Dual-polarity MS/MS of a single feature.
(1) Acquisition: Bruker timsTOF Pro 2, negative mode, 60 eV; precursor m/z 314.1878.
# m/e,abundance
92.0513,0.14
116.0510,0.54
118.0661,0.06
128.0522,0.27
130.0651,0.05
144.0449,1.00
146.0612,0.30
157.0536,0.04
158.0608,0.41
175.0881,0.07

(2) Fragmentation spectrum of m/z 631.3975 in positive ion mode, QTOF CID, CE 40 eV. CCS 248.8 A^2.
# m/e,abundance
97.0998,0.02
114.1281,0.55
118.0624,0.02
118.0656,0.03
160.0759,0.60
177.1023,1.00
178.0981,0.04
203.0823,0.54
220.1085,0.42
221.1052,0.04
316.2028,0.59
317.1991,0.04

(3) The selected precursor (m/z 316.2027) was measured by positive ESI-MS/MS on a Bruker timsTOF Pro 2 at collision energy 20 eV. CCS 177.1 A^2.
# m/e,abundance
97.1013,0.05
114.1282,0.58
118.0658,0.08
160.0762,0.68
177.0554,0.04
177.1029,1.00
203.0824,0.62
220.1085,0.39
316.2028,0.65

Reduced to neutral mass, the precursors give 315.1951 from 314.1878 as [M-H]-, 315.1951 from 631.3975 as [2M+H]+, 315.1954 from 316.2027 as [M+H]+.
Neutral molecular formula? C18H25N3O2
For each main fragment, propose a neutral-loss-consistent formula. from the [M-H]- precursor, 158.0608 C10H8NO-, 146.0612 C9H8NO-, 144.0449 C9H6NO-, 128.0522 C9H6N-, 116.0510 C8H6N-
Report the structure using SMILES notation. CCCC1(CNC(=O)NCC2CC(=O)Nc3ccccc32)CC1
